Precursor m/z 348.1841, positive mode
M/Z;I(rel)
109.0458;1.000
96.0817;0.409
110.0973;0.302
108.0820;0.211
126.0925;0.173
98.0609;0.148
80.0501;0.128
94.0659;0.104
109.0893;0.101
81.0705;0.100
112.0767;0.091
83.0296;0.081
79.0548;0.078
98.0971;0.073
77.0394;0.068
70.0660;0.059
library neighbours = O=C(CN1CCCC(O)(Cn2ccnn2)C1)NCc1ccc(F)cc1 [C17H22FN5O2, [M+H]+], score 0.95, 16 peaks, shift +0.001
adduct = [M+H]+
formula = C17H22FN5O2
precursor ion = C17H23FN5O2+
fragments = 110.0973 C7H12N+; 109.0458 C7H6F+; 96.0817 C6H10N+
diagnostic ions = 109.0458 = fluorobenzyl
smiles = c1cn(CC2(O)CCCN(CC(=O)NCc3ccccc3F)C2)nn1
instrument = Bruker timsTOF Pro 2
collision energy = 60 eV
ccs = 183.9
